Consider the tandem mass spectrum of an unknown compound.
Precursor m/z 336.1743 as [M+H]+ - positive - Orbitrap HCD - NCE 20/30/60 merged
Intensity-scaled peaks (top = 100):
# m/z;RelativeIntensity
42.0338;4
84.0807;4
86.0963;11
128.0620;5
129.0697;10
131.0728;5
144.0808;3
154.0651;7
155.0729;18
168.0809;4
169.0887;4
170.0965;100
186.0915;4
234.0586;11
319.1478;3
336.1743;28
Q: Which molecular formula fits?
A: C17H25N3O2S
Q: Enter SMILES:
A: CN(C)c1cccc2c(S(=O)(=O)NCCCCCN)cccc12
Q: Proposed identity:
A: Dansylcadaverine
